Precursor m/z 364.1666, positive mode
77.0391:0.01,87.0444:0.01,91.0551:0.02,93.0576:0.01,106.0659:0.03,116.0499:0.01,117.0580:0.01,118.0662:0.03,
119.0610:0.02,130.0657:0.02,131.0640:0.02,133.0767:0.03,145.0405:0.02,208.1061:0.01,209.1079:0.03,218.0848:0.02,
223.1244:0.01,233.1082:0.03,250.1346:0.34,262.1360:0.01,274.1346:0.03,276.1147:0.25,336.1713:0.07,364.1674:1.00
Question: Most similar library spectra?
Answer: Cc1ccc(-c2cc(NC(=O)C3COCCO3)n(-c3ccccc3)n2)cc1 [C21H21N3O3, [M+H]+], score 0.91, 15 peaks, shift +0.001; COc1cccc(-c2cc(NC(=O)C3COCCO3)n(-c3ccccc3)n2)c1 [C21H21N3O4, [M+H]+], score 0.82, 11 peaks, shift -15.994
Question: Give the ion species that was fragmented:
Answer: [M+H]+
Question: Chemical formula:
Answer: C21H21N3O3
Question: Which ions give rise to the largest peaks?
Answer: 336.1713 C20H22N3O2+; 276.1147 C17H14N3O+; 250.1346 C16H16N3+
Question: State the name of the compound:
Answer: N-[3-(3-methylphenyl)-1-phenyl-1H-pyrazol-5-yl]-1,4-dioxane-2-carboxamide
Question: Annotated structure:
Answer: Cc1cccc(-c2cc(NC(=O)C3COCCO3)n(-c3ccccc3)n2)c1
Question: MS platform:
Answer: Bruker timsTOF Pro 2
Question: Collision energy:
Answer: 20/40/60 eV combined
Question: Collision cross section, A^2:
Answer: 193.4
